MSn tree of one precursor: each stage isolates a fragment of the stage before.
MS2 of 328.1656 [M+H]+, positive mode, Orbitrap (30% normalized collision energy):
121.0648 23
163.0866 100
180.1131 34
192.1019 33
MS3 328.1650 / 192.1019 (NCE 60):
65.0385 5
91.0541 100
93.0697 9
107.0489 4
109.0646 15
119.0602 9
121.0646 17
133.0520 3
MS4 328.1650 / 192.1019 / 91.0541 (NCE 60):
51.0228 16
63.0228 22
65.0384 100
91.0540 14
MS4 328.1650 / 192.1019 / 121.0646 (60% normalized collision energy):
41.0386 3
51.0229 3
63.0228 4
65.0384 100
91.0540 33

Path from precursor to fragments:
C18H22N3O3+, minus C7H8N2O gives C11H14NO2+, minus C4H7NO2 gives C7H7+
C18H22N3O3+, minus C7H8N2O gives C11H14NO2+, minus C3H5NO gives C8H9O+
Question: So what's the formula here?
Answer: C18H21N3O3
Question: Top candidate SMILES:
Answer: COc1ccccc1CC(=O)NCCn1nc(C2CC2)ccc1=O
